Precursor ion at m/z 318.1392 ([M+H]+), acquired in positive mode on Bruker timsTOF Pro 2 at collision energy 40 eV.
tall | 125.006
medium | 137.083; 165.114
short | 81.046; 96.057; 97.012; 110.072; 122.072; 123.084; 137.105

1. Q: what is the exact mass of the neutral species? 317.1310
2. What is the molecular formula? C15H19N5OS
3. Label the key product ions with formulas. 165.114 C8H13N4+, 137.083 C6H9N4+, 125.006 C6H5OS+, 122.072 C6H8N3+
4. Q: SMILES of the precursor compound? c1(C(=O)N2CC(N3CCn4c(C)nnc4C3)C2)ccc(C)s1
